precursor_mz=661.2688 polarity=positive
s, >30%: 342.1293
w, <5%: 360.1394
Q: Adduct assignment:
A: [2M+Na]+
Q: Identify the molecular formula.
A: C15H20F3NO3
Q: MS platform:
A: Bruker timsTOF Pro 2
Q: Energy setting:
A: 20 eV
Q: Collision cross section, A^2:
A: 255.2
